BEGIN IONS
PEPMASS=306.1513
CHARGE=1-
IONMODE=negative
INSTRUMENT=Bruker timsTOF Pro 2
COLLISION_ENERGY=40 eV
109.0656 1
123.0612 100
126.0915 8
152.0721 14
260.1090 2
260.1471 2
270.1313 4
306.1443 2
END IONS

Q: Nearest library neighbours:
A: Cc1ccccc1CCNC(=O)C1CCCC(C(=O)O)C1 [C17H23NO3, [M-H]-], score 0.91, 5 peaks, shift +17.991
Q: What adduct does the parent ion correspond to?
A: [M-H]-
Q: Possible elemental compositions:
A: C17H22FNO3 (+0.7 ppm), C13H21N7S (+2.2 ppm), C10H19F2N7O2 (+5.7 ppm), C9H21N7O5 (-6.0 ppm), C15H22ClN5 (+7.2 ppm); 21 CHNOPSFCl formulas within 10 ppm
Q: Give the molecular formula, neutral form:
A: C17H22FNO3
Q: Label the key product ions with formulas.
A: 152.0721 C8H10NO2-, 126.0915 C7H12NO-, 123.0612 C8H8F-
Q: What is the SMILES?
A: C(CNC(=O)C1CCCC(C(=O)O)C1)c1ccc(F)cc1C
